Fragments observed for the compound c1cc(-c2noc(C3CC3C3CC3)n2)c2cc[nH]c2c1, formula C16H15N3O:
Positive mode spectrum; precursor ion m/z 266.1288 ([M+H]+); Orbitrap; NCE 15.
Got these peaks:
{55.0176, 0.04} {67.0539, 0.06}(C5H7+) {79.0539, 0.06}(C6H7+) {81.0695, 1.00}(C6H9+) {109.0645, 0.23} {266.1291, 0.13}(C16H16N3O+)
